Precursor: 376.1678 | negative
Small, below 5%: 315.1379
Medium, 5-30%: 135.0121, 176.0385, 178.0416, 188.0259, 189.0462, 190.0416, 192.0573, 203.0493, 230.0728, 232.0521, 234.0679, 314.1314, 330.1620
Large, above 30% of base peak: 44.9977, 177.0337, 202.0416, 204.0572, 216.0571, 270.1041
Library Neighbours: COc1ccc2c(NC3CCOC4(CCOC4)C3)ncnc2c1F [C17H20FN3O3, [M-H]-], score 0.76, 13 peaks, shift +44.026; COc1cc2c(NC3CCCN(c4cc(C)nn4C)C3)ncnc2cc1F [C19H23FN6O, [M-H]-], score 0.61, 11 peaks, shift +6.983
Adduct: [M+HCOO]-
Formula: C18H22FN3O2
Fragments: 330.1620 C18H21FN3O2-, 314.1314 C17H17FN3O2-, 234.0679 C11H9FN3O2-
Smiles: COc1ccc2c(NC3CCOC4(CCCC4)C3)ncnc2c1F
Instrument: Orbitrap ID-X
Collision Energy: 60% (normalized)
